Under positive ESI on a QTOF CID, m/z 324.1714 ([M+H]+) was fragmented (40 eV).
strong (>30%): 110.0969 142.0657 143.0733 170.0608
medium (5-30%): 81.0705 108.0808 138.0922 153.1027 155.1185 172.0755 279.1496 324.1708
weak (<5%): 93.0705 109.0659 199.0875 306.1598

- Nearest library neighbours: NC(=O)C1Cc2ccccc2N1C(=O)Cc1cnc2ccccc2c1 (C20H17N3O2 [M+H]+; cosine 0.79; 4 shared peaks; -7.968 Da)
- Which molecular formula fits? C19H21N3O2
- Can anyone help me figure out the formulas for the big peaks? 279.1496 C18H19N2O+; 170.0608 C11H8NO+; 153.1027 C8H13N2O+; 143.0733 C10H9N+; 142.0657 C10H8N+; 138.0922 C8H12NO+; 110.0969 C7H12N+; 108.0808 C7H10N+
- Resolved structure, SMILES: NC(=O)C12CCCC1CN(C(=O)Cc1cccc3ncccc13)C2
